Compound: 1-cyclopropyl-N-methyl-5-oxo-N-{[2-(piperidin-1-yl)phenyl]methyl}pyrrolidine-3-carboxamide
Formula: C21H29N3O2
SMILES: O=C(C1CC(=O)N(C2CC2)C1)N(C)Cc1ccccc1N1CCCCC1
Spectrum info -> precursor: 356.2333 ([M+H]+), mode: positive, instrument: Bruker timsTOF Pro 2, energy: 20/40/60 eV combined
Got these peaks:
high at m/z 174.1284 [C12H16N+] 356.2335 [C21H30N3O2+].
mid at m/z 91.0541 [C7H7+] 118.0653 [C8H8N+] 131.0731 [C9H9N+] 146.0969 [C10H12N+] 195.1131 [C10H15N2O2+].
low at m/z 117.0575 [C8H7N+] 130.0655 [C9H8N+].
Collision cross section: 180.3
